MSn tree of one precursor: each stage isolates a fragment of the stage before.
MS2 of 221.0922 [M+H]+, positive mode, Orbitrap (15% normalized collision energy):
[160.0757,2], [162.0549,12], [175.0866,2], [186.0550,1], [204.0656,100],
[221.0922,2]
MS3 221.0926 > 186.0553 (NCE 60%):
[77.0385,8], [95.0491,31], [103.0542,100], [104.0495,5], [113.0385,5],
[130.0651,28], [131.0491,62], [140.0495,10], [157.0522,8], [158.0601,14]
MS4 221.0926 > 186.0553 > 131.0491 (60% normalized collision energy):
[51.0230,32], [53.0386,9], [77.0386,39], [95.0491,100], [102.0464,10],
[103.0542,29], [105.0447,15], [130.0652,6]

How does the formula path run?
C11H13N2O3+ -(H5NO)-> C11H8NO2+ -(C2HNO)-> C9H7O+
- Top-ranked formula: C11H12N2O3
- What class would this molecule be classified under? Organoheterocyclic compounds > Indoles and derivatives > Tryptamines and derivatives
- NPClassifier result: Amino acids and Peptides > Small peptides > Aminoacids
- Inferred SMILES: NC(Cc1c[nH]c2ccc(O)cc12)C(=O)O
- Which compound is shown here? 5-hydroxy-L-tryptophan
